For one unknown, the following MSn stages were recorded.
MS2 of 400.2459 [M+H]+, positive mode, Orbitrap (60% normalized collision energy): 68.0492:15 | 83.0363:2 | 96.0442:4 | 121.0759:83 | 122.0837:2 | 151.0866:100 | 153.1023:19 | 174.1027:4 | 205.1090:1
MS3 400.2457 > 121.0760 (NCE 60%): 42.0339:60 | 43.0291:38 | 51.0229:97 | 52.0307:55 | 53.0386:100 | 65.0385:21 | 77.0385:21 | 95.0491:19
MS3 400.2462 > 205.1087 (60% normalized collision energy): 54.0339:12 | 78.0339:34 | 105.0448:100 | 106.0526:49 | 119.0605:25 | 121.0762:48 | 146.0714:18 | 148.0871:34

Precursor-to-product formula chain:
C20H30N7O2+ -(C13H21N5O2)-> C7H9N2+
C20H30N7O2+ -(C10H17N3O)-> C10H13N4O+
So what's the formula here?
C20H29N7O2
SMILES:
C1C(NCc2nn(C)c3c2COCC3)CCN1c1nc(C(=O)NC)nc(C)c1C
